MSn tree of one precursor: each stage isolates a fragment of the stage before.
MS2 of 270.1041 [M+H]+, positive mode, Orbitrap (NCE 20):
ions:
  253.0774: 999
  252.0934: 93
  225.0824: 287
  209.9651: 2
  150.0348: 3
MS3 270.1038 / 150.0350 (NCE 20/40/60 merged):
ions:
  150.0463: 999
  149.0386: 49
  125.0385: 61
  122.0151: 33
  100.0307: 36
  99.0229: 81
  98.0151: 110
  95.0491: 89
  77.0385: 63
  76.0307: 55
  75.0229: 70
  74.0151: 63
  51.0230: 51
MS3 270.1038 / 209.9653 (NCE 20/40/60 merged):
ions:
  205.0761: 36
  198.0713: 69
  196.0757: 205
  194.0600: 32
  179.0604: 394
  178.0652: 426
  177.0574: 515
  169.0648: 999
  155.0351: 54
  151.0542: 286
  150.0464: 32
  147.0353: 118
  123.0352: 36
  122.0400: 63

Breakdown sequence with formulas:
C15H13FN3O+, minus C7H8N2 gives C8H5FNO+
Formula	C15H12FN3O
Smiles	NC1N=C(c2ccccc2)c2cccc(F)c2NC1=O
